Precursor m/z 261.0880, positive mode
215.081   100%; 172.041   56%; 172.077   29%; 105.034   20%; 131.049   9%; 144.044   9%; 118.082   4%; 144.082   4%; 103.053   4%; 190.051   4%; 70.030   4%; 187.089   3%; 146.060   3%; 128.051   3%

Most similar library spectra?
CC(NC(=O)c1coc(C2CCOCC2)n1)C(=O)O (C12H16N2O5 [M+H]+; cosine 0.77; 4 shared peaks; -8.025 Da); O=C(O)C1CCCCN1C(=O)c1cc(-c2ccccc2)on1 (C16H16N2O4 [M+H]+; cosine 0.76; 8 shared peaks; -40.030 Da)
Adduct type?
[M+H]+
Molecular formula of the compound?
C13H12N2O4
What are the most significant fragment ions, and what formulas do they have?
215.081 C12H11N2O2+; 187.089 C11H11N2O+; 172.041 C10H6NO2+; 144.044 C9H6NO+; 70.030 C3H4NO+
What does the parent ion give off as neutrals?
CH2O2 (formic acid (or H2O + CO)) to 215.081
Identify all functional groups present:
carboxylic acid, amide, benzene ring
Elucidated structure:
CC(NC(=O)c1cc(-c2ccccc2)on1)C(=O)O
Instrument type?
Bruker timsTOF Pro 2
Collision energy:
20 eV
CCS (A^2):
159.7
